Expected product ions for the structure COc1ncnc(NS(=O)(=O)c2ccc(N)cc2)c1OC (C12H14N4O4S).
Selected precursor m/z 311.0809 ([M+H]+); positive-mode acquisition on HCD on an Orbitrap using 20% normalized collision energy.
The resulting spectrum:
	311.081  42
	245.103  6
	156.077  12
	156.011  100
	155.069  3
	154.061  3
	140.045  4
	108.044  11
	92.049  6
